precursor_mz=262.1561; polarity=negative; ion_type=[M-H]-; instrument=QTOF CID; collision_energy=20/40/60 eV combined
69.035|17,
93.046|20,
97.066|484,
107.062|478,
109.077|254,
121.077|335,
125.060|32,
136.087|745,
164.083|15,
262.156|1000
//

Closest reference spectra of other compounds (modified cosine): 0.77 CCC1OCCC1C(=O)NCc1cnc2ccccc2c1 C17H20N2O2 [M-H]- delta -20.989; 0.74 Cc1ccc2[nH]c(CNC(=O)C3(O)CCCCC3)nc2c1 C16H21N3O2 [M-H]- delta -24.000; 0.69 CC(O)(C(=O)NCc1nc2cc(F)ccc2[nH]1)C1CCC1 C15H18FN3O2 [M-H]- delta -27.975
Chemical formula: C14H21N3O2
Which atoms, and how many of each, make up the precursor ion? C14H20N3O2-
Substructures: amide; alcohol; pyrimidine
Inferred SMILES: Cc1cc(CNC(=O)C(C)(O)C2CCC2)nc(C)n1
